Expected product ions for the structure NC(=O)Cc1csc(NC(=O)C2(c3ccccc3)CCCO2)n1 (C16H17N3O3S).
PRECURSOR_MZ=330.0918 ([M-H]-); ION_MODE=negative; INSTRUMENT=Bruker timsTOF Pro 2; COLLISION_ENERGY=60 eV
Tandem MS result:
strong (>30%): 215.082
medium (5-30%): 68.001 119.050 [C8H7O-]
weak (<5%): 80.037
Ion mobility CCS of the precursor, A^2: 181.9
